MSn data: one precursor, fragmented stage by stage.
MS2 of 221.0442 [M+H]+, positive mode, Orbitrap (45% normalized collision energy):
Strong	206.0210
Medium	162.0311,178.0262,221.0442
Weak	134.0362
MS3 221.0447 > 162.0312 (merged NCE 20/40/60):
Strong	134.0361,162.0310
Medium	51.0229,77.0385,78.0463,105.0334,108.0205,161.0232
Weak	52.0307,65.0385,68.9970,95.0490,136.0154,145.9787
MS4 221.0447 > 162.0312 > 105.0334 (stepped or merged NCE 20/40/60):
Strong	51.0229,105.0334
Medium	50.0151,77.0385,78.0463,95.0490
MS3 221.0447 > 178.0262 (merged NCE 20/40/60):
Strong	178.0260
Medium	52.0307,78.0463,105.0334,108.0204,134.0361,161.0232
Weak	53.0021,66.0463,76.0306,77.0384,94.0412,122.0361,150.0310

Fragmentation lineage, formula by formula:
C11H9O5+ -(C2H3O2)-> C9H6O3+
C11H9O5+ -(C2H3O)-> C9H6O4+
1. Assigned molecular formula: C11H8O5
2. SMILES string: COc1cccc2oc(C(=O)O)cc(=O)c12
3. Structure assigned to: 5-METHOXY-4-OXO-4H-CHROMENE-2-CARBOXYLIC ACID
